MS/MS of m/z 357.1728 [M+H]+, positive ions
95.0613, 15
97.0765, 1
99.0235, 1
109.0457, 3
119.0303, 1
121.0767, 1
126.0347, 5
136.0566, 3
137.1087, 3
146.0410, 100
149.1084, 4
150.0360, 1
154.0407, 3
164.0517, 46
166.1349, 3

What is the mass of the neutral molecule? 356.1649
Neutral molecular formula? C19H21FN4O2
MS2 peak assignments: 164.0517 C9H7FNO+, 146.0410 C9H5FN+, 136.0566 C8H7FN+, 109.0457 C7H6F+
Functional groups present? amide, lactam, benzene ring, pyrrolidine, pyrazole, aryl fluoride
Elucidated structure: Cn1cc(CC2CCN(C(=O)C3CC(=O)Nc4cc(F)ccc43)C2)cn1
Instrument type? Bruker timsTOF Pro 2
Energy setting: 60 eV
CCS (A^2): 175.9
